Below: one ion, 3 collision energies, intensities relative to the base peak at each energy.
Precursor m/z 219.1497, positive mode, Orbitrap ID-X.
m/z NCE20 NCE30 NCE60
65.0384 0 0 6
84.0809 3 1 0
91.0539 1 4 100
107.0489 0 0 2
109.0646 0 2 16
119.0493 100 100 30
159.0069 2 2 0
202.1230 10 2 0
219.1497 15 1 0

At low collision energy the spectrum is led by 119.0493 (C8H7O+); at high energy, 91.0539 (C7H7+) takes over.
adduct: [M+H]+
formula: C13H18N2O
name: 1-(2-METHYLBENZOYL)PIPERIDIN-4-AMINE
smiles: C1CC(N)CCN1C(=O)c1ccccc1C
